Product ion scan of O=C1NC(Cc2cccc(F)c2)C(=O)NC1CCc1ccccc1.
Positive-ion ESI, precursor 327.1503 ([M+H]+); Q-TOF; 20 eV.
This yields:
mz,intensity
327.1512,57
299.1563,19
282.1294,7
254.1350,6
138.0721,25
134.0972,100
117.0707,8
91.0548,6
CCS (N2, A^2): 170.4
